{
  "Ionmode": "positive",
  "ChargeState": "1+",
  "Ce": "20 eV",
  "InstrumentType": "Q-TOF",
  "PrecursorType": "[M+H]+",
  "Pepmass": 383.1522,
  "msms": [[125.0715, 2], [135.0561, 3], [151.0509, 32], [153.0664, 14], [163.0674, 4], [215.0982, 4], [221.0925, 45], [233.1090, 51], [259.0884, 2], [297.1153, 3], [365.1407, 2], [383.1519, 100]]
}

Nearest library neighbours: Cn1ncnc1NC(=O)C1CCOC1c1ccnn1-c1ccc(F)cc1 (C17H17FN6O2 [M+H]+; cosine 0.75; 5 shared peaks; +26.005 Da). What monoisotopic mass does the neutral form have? 382.1441. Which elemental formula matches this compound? C20H19FN4O3. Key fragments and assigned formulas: 233.1090 C13H14FN2O+, 221.0925 C11H13N2O3+, 163.0674 C9H8FN2+. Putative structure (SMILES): O=C(NCc1ccnc(O)c1)C1CCOC1c1cnn(-c2ccccc2F)c1. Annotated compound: (2S,3S)-2-[1-(2-fluorophenyl)-1H-pyrazol-4-yl]-N-[(2-hydroxypyridin-4-yl)methyl]oxolane-3-carboxamide.
